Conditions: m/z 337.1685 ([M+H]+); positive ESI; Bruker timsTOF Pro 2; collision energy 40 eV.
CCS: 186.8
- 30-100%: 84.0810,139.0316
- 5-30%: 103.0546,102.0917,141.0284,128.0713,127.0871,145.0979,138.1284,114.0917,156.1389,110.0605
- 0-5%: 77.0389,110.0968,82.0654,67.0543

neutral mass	336.1605
candidate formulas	C11H24F4N4OS (+1.6 ppm), C18H25ClN2O2 (+2.3 ppm), C9H21FN10OS (+2.3 ppm), C11H19F3N8O (-6.5 ppm), C11H21F5N4O2 (+8.2 ppm); 45 CHNOPSFCl formulas within 10 ppm
formula	C18H25ClN2O2
smiles	CC(NC(=O)N1CCC(OCC2CC2)CC1)c1cccc(Cl)c1
name	N-[1-(3-chlorophenyl)ethyl]-4-(cyclopropylmethoxy)piperidine-1-carboxamide
